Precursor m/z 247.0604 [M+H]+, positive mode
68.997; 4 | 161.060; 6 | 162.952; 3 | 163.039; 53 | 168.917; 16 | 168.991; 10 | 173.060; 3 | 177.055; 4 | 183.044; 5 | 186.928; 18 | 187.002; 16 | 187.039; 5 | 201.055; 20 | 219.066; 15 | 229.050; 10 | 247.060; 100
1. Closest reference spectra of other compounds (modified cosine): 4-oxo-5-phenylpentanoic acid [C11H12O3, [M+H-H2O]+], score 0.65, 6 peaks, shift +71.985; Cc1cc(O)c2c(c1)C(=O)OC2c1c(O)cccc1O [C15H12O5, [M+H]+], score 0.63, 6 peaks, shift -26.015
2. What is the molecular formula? C13H10O5
3. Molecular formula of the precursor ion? C13H11O5+
4. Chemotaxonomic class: Phenols / Benzenediols
5. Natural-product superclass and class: Shikimates and Phenylpropanoids > Styrylpyrones
6. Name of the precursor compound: hispidin
7. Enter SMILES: O=c1cc(O)cc(C=Cc2ccc(O)c(O)c2)o1
8. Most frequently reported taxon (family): Hymenochaetaceae
9. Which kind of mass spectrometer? Orbitrap ID-X
10. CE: NCE 20
